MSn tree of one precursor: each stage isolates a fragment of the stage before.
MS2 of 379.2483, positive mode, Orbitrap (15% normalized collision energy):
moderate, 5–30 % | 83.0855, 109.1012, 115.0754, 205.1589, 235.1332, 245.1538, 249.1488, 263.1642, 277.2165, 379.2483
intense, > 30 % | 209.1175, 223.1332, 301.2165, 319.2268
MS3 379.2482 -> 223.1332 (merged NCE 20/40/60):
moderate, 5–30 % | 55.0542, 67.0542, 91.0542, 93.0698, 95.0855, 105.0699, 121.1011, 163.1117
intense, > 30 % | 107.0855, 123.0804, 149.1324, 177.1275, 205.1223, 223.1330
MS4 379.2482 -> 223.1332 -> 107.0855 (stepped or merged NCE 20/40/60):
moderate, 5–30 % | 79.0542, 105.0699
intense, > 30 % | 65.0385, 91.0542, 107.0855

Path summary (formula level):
C22H35O5+ -(C9H16O2)-> C13H19O3+ -(C5H8O3)-> C8H11+
1. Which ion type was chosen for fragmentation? [M+H]+
2. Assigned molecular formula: C22H34O5
3. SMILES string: O(C(C)=O)C1C(=O)C(C)=C(CCC(C)CC(=O)O)C2(C)CCCC(C)(C)C12
